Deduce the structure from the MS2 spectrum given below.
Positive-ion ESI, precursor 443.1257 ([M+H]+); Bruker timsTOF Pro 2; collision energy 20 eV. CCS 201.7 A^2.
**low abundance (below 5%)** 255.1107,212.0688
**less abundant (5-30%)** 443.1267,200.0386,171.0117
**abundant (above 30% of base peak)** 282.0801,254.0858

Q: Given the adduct [M+H]+, what is the neutral mass? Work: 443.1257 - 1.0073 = 442.1184 Da.
Candidate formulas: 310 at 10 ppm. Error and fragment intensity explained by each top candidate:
C21H17F3N6S -0.7 ppm, 100%
C19H20F2N2O8 -0.8 ppm, 100%
C20H21F3N2O4S +2.3 ppm, 100%
Fragment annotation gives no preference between C20H21F3N2O4S and C21H17F3N6S; C20H21F3N2O4S is the formula (+2.3 ppm, RDBE 10).
Fragment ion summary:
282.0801 C13H16NO4S+, loss of C7H6F3N
255.1107 C13H14F3N2+, loss of C7H8O4S
Possible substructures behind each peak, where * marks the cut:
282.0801 *C(=O)C1CCN(S(=O)(=O)c2ccc(OC)cc2)CC1
Thus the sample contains 1-(4-methoxybenzenesulfonyl)-N-[4-(trifluoromethyl)phenyl]piperidine-4-carboxamide (C20H21F3N2O4S), drawn as c1cc(S(=O)(=O)N2CCC(C(=O)Nc3ccc(C(F)(F)F)cc3)CC2)ccc1OC.
